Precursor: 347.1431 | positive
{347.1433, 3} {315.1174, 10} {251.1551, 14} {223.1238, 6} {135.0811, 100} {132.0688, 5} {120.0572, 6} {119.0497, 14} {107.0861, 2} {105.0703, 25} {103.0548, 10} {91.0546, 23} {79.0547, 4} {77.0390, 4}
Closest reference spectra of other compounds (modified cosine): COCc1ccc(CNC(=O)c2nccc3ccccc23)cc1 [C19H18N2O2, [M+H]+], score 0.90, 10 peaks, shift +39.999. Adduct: [M+H]+. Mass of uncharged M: 346.1351. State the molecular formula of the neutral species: C18H22N2O3S. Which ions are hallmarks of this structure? 91.0546 = benzyl/tropylium; 77.0390 = phenyl. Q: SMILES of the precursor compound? COCc1ccc(CNc2cccc(N3CCCS3(=O)=O)c2)cc1. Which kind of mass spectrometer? Bruker timsTOF Pro 2. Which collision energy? stepped 20/40/60 eV. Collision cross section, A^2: 178.6.
